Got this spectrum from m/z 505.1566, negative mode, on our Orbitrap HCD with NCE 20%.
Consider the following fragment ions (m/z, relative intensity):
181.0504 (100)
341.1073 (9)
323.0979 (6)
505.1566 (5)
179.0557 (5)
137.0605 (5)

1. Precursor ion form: [M-H]-
2. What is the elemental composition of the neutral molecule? C21H30O14
3. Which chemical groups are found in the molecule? ester; phenol; alcohol; methoxy; benzene ring
4. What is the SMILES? COc1cc(O)cc(C)c1C(=O)OC1C(CO)OC(OC2C(O)C(O)C(O)C(O)C2O)C(O)C1O
